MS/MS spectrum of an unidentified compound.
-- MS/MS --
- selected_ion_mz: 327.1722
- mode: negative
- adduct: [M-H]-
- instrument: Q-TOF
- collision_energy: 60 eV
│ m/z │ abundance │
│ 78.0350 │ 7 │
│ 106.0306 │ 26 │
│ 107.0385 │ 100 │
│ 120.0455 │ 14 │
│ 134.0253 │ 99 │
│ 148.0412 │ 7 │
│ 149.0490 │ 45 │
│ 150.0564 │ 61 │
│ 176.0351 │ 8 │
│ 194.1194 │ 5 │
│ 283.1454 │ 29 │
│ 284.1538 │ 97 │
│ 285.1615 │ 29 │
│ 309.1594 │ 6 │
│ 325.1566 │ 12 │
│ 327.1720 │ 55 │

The [M-H]- assignment implies a neutral mass of 327.1722 + 1.0073 = 328.1795 Da.
Neutral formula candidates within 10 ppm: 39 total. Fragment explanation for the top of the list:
C12H24N8OS +0.3 ppm, 100%
C19H24N2O3 +2.4 ppm, 100%
C14H25ClN6O +5.0 ppm, 100%
Rather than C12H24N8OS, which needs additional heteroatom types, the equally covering C19H24N2O3 is selected (+2.4 ppm, RDBE 9).
Sub-formulas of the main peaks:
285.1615 C17H21N2O2-, loss of ketene (C2H2O)
284.1538 C17H20N2O2-, loss of C2H3O
283.1454 C17H19N2O2-, loss of C2H4O
150.0564 C8H8NO2-, loss of C11H15NO
149.0490 C8H7NO2-, loss of C11H16NO
134.0253 C7H4NO2-, loss of C12H19NO
120.0455 C7H6NO-, loss of C12H17NO2
107.0385 C6H5NO-, loss of C13H18NO2
106.0306 C6H4NO-, loss of C13H19NO2
Bond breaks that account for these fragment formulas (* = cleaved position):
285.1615 *Nc1ccc(O)c(C(=O)N2CC3CC4CC(C3)CC2C4)c1
284.1538 *Nc1ccc(O)c(C(=O)N2CC3CC4CC(C3)CC2C4)c1
283.1454 *Nc1ccc(O)c(C(=O)N2CC3CC4CC(C3)CC2C4)c1
150.0564 *c1cc(NC(C)=O)ccc1O
It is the C19H24N2O3 compound drawn as CC(=O)Nc1ccc(O)c(C(=O)N2CC3CC4CC(C3)CC2C4)c1.
